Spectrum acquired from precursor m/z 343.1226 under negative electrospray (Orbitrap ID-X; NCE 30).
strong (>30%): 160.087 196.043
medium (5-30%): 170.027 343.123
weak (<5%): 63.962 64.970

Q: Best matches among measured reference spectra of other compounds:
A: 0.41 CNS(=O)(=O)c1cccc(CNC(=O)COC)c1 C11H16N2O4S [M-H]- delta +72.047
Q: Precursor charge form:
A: [M-H]-
Q: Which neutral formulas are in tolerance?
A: C17H20N4O2S (-2.4 ppm), C9H19ClF2N8O2 (+3.3 ppm), C12H23F2N2O5P (-4.0 ppm); 35 CHNOPSFCl formulas within 5 ppm
Q: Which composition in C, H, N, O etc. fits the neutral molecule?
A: C17H20N4O2S
Q: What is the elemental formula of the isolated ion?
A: C17H19N4O2S-
Q: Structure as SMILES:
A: c1c(C)cccc1S(=O)(=O)NCCCc1cnc2cc(C)nn2c1
